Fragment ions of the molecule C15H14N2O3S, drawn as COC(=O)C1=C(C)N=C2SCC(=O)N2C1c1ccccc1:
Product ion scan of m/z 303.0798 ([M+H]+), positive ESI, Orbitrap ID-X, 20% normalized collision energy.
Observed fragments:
303.080/1.00 = C15H15N2O3S+;271.053/0.43 = C14H11N2O2S+;155.049/0.24 = C11H7O+;187.075/0.22 = C12H11O2+;142.991/0.16
117.012/0.10 = C3H5N2OS+;197.071/0.05 = C12H9N2O+;243.058/0.03 = C13H11N2OS+
